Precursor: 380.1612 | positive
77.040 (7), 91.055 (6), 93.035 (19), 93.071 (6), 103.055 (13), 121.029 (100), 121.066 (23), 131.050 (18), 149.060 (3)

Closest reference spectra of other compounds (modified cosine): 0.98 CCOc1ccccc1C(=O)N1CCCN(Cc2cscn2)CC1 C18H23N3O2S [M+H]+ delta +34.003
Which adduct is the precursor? [M+H]+
Calculate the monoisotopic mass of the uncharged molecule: 379.1532
Which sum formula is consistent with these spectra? C21H21N3O4
Exercise: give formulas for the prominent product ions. 131.050 C9H7O+; 121.066 C8H9O+; 121.029 C7H5O2+; 103.055 C8H7+; 93.035 C6H5O+
Are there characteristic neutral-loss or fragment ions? 77.040 = phenyl
functional_groups: amide, benzene ring, morpholine
Inferred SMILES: CCOc1ccccc1C(=O)N1CCOCC1c1nc(-c2ccccc2)no1
MS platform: Bruker timsTOF Pro 2
Which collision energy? 60 eV
CCS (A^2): 191.2
